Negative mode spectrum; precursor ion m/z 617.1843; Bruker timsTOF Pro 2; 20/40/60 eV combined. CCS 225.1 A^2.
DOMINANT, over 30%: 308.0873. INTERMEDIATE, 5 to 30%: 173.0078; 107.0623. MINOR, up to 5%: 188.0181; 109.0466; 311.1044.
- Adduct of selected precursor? [2M-H]-
- What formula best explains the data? C14H16FN3O2S
- Fragment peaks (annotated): 308.0873 C14H15FN3O2S-, 173.0078 C7H6FO2S-
- Proposed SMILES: Cc1cc(S(=O)(=O)N2CCC(c3ncc[nH]3)C2)ccc1F
